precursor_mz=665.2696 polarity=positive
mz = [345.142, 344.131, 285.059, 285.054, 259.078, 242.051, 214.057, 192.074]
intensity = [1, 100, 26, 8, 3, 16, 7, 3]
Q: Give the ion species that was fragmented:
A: [2M+Na]+
Q: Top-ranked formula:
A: C12H18F3N5O2
Q: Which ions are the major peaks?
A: 242.051 C8H8F3N3NaO+, 214.057 C7H8F3N3Na+, 192.074 C7H9F3N3+
Q: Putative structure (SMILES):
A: CC(C)NC(=O)NC(=O)C(C)Nc1ccn(CC(F)(F)F)n1
Q: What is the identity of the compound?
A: 3-(propan-2-yl)-1-(2-{[1-(2,2,2-trifluoroethyl)-1H-pyrazol-3-yl]amino}propanoyl)urea
Q: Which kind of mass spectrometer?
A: Bruker timsTOF Pro 2
Q: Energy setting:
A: 20/40/60 eV combined
Q: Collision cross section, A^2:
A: 256.4
